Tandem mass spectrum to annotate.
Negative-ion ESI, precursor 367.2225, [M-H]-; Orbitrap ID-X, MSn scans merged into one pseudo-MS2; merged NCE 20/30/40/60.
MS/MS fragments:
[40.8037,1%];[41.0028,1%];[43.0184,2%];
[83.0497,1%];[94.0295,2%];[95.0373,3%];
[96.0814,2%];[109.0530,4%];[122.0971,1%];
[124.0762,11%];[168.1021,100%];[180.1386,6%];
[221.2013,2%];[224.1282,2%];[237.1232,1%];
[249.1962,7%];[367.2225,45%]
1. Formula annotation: C19H32N2O5
2. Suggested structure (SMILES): CCCC(NC(C)C(=O)N1C(C(=O)O)CC2CCCCC21)C(=O)OCC
3. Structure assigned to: Perindopril
